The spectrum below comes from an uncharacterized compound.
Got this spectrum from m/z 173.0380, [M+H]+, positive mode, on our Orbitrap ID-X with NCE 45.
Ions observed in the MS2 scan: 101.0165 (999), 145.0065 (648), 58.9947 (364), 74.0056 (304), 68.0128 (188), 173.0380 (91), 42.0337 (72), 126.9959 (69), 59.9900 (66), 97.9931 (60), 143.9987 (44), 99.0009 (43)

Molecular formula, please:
C6H8N2O2S
Output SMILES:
CCNc1ncc(C(=O)O)s1
